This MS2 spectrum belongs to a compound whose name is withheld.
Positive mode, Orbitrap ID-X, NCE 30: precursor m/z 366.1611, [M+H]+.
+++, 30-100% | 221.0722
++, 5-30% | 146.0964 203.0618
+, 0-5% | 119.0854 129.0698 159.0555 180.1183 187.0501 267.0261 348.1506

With [M+H]+ as the ion type, we get M = 366.1611 - 1.0073 = 365.1538.
formula_candidates=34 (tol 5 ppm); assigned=C21H20FN3O2; error=-0.4 ppm; rdbe=13
Taking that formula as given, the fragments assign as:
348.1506 C21H19FN3O+, loss of water (H2O)
203.0618 C11H8FN2O+, loss of C10H13NO
146.0964 C10H12N+, loss of C11H9FN2O2
129.0698 C10H9+, loss of C11H12FN3O2
119.0854 C9H11+, loss of C12H10FN3O2
Fragment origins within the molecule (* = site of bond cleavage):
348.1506 *CC1c2ccccc2CCN1C(=O)c1ccn(-c2ccc(F)cc2C)n1
203.0618 *C(=O)c1ccn(-c2ccc(F)cc2C)n1
146.0964 *CC1c2ccccc2CCN1*
The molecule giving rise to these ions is Cc1cc(F)ccc1-n1ccc(C(=O)N2CCc3ccccc3C2CO)n1 (C21H20FN3O2).
